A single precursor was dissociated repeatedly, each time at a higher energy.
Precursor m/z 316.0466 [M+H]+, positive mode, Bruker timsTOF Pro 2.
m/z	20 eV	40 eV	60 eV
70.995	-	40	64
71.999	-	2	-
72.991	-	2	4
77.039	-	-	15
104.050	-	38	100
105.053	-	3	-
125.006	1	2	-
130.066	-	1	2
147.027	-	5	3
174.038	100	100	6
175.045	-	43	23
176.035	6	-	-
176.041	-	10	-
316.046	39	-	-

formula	C16H13NO2S2
smiles	O=S(=O)(Cc1csc(-c2ccccc2)n1)c1ccccc1
